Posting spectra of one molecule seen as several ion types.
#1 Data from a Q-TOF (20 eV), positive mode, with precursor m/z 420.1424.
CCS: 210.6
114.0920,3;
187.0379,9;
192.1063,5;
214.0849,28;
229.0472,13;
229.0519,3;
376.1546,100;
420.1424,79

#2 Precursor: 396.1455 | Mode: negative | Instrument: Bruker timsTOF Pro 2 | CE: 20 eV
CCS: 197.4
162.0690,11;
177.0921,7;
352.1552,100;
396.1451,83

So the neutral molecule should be 397.1532 from 420.1424 as [M+Na]+, 397.1528 from 396.1455 as [M-H]-.
Molecular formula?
C22H23NO6
Fragment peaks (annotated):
from the [M-H]- precursor, 352.1552 C21H22NO4-; 177.0921 C11H13O2-; 162.0690 C10H10O2-
Structure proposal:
COc1cc2c(cc1OC)C(CC(=O)O)N(C(=O)c1ccc3c(c1)CCO3)CC2
